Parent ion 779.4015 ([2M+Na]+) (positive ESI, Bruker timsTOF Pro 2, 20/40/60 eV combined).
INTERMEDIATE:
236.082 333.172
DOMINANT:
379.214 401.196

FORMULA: C22H26N4O2
FRAGMENTS: 401.196 C22H26N4NaO2+, 333.172 C20H21N4O+, 236.082 C14H10N3O+
SMILES: c1(C(=O)NCCC2CC(OCC)C2)cnc2c(cnn2Cc2ccccc2)c1
